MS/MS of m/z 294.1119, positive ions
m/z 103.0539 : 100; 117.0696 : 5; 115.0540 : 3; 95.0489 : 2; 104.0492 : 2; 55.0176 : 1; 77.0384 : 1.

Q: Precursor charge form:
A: [M+H]+
Q: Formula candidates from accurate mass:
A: C6H15F4N7S (+0.2 ppm), C10H19N3O5S (+0.3 ppm), C18H15NO3 (-1.9 ppm), C13H15F4NO2 (+2.5 ppm); 17 CHNOPSFCl formulas within 5 ppm
Q: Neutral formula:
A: C18H15NO3
Q: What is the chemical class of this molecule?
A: Azoles / Oxazoles
Q: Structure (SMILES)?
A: O=C(O)CCc1nc(-c2ccccc2)c(-c2ccccc2)o1
Q: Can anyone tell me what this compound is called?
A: oxaprozin
Q: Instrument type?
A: Orbitrap ID-X
Q: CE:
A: NCE 60%
